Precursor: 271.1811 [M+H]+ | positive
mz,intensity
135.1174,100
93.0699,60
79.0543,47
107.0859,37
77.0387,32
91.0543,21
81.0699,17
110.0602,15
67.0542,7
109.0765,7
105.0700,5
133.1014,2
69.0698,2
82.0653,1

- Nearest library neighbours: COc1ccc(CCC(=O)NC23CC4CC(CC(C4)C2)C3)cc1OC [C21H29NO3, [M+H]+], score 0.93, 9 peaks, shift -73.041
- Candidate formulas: C17H22N2O (+2.3 ppm), C15H27O2P (-3.9 ppm), C12H22F4N2 (+7.1 ppm); 10 CHNOPSFCl formulas within 10 ppm
- Which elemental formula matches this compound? C17H22N2O
- Connectivity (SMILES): O=C(Nc1ccncc1C)C12CC3CC(CC(C3)C1)C2
- Instrument: Bruker timsTOF Pro 2
- Collision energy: 60 eV
- CCS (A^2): 170.1
